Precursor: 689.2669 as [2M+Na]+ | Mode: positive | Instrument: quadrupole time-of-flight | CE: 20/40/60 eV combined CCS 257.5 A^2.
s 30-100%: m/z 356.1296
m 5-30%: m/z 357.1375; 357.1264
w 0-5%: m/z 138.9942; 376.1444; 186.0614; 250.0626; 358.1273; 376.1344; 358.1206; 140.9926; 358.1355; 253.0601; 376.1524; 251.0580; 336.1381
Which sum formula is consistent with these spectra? C18H23NO3S
Determine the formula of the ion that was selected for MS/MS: C36H46N2NaO6S2+
Q: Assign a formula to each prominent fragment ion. 356.1296 C18H23NNaO3S+
Give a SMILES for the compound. CN(CC1CCS(=O)(=O)C1)C(=O)C1CC12CCc1ccccc12
